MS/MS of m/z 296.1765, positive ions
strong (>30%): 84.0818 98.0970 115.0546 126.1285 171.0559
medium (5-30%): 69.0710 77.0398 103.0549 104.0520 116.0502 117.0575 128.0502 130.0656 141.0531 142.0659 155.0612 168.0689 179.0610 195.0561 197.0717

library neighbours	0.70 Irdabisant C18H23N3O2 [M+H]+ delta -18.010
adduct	[M+H]+
neutral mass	295.1685
formula	C18H21N3O
smiles	O=c1c(C#N)cn(CCN2CCC(C)CC2)c2ccccc12
instrument	Bruker timsTOF Pro 2
collision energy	60 eV
ccs	170.5
